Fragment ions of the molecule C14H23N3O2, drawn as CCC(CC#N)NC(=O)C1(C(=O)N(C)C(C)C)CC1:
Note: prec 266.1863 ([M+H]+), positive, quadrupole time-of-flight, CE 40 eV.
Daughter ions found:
LARGE (> 30 %) | 126.0553 [C6H8NO2+], 82.0658 [C5H8N+], 125.0717 [C6H9N2O+], 97.0291 [C5H5O2+], 69.0340 [C4H5O+]
MEDIUM (5–30 %) | 112.0394 [C5H6NO2+], 100.0763 [C5H10NO+], 108.0448 [C6H6NO+], 84.0448 [C4H6NO+], 165.1021 [C9H13N2O+], 72.0817 [C4H10N+], 193.0980 [C10H13N2O2+], 95.0129 [C5H3O2+], 206.1296 [C11H16N3O+], 94.0289 [C5H4NO+]
SMALL (≤ 5 %) | 152.0714 [C8H10NO2+], 150.0922 [C9H12NO+], 168.1028 [C9H14NO2+], 97.0764 [C5H9N2+], 98.0592 [C5H8NO+]
